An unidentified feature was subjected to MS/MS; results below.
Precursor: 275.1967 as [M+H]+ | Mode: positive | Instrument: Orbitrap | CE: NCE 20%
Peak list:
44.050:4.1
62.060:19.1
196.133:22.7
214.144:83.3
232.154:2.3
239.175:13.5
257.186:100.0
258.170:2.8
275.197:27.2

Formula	C13H26N2O4
Groups	amide; alcohol; long alkyl chain
Smiles	O=C(CCCCCCCC(=O)NCCO)NCCO
Name	Adelmidrol
